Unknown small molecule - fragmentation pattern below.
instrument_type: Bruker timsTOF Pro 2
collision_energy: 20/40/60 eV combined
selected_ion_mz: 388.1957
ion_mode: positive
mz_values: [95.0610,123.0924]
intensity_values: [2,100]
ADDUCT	[M+H]+
FORMULA	C17H24F3N5O2
GROUPS	methoxy; tertiary amine; piperidine; pyrazole; trifluoromethyl
SMILES	FC(F)(F)Cc1noc(C2(OC)CCN(Cc3cn(C)nc3CC)CC2)n1
